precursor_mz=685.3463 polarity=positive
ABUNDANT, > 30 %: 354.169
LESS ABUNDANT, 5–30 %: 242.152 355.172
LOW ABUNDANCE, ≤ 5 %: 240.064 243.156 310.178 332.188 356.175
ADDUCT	[2M+Na]+
FORMULA	C19H25NO4
GROUPS	carboxylic acid, amide, benzene ring
SMILES	c1cc(COC2CCCC(C)C2)cc(NC(=O)C2(C(=O)O)CC2)c1
NAME	1-[(3-{[(3-methylcyclohexyl)oxy]methyl}phenyl)carbamoyl]cyclopropane-1-carboxylic acid
INSTRUMENT	Bruker timsTOF Pro 2
COLLISION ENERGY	20/40/60 eV combined
CCS	249.3
